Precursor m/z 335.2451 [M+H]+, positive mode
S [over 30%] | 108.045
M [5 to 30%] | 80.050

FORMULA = C18H30N4O2
GROUPS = amide, tertiary amine, piperidine
SMILES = C(=O)(NC1CCN(CCC(=O)NC(C)(C)C)CC1)c1cccn1C
NAME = N-{1-[2-(tert-butylcarbamoyl)ethyl]piperidin-4-yl}-1-methyl-1H-pyrrole-2-carboxamide
INSTRUMENT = Bruker timsTOF Pro 2
COLLISION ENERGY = 60 eV
CCS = 194.5
